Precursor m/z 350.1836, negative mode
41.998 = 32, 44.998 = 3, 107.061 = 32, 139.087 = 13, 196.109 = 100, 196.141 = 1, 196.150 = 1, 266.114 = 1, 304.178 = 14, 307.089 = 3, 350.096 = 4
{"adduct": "[M+HCOO]-", "candidate_formulas": "C15H23N5O2 (+0.7 ppm), C12H24FN5O3 (-3.0 ppm), C10H24ClN9 (+3.5 ppm), C13H28N3O3P (-4.7 ppm); 6 CHNOPSFCl formulas within 5 ppm", "formula": "C15H23N5O2", "diagnostic_ions": "41.998 = cyanate", "smiles": "O=C(CN1CCC(NC(=O)Nc2ccnc(C)c2)CC1)NC", "instrument": "Orbitrap ID-X", "collision_energy": "NCE 20%"}
